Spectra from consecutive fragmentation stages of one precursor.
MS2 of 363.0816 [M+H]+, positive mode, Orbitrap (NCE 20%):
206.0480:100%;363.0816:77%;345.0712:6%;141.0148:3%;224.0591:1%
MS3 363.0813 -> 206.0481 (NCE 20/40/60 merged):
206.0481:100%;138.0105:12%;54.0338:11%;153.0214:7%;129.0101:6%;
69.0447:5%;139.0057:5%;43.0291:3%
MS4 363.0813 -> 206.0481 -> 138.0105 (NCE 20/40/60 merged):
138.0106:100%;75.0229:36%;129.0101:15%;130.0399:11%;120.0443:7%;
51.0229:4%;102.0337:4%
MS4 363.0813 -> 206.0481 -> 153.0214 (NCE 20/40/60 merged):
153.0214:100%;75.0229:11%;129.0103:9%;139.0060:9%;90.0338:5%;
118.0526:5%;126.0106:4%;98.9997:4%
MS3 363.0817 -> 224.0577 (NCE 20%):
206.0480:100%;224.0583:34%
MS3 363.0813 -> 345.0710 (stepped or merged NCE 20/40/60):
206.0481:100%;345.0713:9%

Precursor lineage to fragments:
C17H14ClF2N4O+ -(C7H5F2NO)-> C10H9ClN3+ -(C3H3N)-> C7H6ClN2+
C17H14ClF2N4O+ -(H2O)-> C17H12ClF2N4+
- What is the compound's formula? C17H13ClF2N4O
- Identify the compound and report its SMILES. c1cc(-c2n[nH]c(CCNC(=O)c3cc(F)cc(F)c3)n2)ccc1Cl
